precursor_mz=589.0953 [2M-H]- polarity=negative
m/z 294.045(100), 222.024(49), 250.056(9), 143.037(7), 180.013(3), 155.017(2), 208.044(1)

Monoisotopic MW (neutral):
295.0514
Neutral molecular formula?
C13H13NO5S
Which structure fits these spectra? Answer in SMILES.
CS(=O)(=O)c1ccc(-c2cnc(CCC(=O)O)o2)cc1
Which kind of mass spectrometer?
Bruker timsTOF Pro 2
Collision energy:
20/40/60 eV combined
Collision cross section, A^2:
216.4
